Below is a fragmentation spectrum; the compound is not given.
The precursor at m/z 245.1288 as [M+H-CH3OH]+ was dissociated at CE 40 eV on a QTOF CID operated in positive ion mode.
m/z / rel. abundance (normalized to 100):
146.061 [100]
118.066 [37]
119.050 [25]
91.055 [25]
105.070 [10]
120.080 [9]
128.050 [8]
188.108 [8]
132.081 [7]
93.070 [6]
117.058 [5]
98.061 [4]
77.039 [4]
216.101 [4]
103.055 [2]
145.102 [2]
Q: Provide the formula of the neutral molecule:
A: C15H20N2O3
Q: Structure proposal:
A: COCc1ccccc1CNC(=O)C1(C)CNC(=O)C1
